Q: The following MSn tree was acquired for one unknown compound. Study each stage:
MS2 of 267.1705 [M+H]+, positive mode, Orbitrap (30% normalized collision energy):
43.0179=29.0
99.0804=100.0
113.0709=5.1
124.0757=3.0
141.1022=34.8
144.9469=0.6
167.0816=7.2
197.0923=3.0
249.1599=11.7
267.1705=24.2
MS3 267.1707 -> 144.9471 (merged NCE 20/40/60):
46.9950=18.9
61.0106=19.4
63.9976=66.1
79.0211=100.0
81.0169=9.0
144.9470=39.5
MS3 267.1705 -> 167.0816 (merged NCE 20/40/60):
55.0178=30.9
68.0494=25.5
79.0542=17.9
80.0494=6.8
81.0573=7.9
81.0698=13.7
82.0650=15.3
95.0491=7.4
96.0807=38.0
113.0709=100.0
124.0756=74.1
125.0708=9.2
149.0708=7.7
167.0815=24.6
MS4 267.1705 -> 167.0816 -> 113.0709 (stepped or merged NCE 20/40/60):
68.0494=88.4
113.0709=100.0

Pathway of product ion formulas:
C14H23N2O3+ -(C6H12O)-> C8H11N2O2+ -(C3H2O)-> C5H9N2O+
Give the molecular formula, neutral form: C14H22N2O3. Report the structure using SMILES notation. CC1CC(C)C(C(=O)N2CCC3(CNC(=O)C3)C2)O1.
